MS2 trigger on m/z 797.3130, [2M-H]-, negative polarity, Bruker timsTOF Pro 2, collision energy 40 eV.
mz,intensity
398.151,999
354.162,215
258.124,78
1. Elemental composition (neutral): C21H22FN3O4
2. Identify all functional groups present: carboxylic acid, amide, tertiary amine, benzene ring, piperidine, aryl fluoride
3. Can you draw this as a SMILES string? O=C(CN1CCC(NC(=O)c2ccc(C(=O)O)cc2F)CC1)Nc1ccccc1
